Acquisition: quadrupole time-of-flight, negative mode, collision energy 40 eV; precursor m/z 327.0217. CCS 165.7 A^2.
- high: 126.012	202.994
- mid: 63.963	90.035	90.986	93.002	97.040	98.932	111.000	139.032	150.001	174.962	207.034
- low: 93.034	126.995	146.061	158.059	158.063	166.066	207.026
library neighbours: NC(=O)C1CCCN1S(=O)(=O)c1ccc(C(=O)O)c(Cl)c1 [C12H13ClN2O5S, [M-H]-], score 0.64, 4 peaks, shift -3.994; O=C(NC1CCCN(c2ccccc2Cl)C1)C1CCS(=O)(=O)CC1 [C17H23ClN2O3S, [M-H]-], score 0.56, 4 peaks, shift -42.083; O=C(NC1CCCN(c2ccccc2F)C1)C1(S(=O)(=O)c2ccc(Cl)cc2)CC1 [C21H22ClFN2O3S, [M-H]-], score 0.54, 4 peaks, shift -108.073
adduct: [M-H]-
formula: C13H13ClN2O4S
precursor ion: C13H12ClN2O4S-
groups: amide; sulfone; benzene ring; aryl chloride
smiles: Cc1cc(NC(=O)C(C)S(=O)(=O)c2ccccc2Cl)on1
